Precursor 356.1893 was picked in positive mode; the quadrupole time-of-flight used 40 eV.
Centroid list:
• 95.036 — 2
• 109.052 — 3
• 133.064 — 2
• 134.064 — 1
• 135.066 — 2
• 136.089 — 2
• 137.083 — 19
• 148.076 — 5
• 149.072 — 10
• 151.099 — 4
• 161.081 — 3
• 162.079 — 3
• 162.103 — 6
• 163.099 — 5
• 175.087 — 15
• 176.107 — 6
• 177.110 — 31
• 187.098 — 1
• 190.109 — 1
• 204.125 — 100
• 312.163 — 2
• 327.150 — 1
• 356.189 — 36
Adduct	[M+H]+
Formula	C19H22FN5O
Groups	aniline nitrogen, benzene ring, morpholine, pyrimidine, aryl fluoride
Smiles	CCCc1cc(N2CCOC(c3ccc(F)c(C)c3)C2)n2ncnc2n1
